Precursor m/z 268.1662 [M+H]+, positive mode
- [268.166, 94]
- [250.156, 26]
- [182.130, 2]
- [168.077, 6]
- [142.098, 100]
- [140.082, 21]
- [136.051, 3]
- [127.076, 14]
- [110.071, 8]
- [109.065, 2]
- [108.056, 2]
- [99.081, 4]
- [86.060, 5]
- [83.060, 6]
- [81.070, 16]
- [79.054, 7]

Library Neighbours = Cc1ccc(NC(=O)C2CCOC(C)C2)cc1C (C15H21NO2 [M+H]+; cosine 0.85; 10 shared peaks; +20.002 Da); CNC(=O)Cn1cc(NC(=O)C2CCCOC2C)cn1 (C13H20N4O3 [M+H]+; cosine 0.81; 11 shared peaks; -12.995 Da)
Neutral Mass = 267.1583
Candidate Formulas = C13H21N3O3 (+2.4 ppm), C11H26NO4P (-3.8 ppm), C8H22ClN7O (+5.6 ppm), C13H21F4N (-7.8 ppm), C13H24ClF2N (+8.9 ppm); 10 CHNOPSFCl formulas within 10 ppm
Formula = C13H21N3O3
Precursor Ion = C13H22N3O3+
Fragments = 250.156 C13H20N3O2+; 142.098 C6H12N3O+; 140.082 C6H10N3O+; 127.076 C7H11O2+; 110.071 C5H8N3+; 83.060 C4H7N2+; 81.070 C6H9+; 79.054 C6H7+
Neutral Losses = H2O (water) to 250.156
Smiles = COCCn1cc(NC(=O)C2CCOC(C)C2)cn1
Instrument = Bruker timsTOF Pro 2
Collision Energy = 20/40/60 eV combined
Ccs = 168.4
